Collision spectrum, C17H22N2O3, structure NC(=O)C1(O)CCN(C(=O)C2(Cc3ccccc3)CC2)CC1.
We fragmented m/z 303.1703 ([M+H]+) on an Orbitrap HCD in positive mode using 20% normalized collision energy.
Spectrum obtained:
159.081/1.000
131.086/0.221
127.087/0.135
303.171/0.128
110.060/0.051
98.060/0.040
145.097/0.032
117.070/0.027
